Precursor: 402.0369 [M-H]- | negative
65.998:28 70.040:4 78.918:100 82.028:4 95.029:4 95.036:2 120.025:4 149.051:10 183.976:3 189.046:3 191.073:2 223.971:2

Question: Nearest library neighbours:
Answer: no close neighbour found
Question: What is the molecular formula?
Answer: C17H15BrFN5O
Question: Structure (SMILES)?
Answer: Cc1ccc(NC(=O)c2nnn(Cc3ccc(F)cc3)c2N)c(Br)c1
Question: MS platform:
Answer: Orbitrap ID-X
Question: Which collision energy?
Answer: NCE 60%
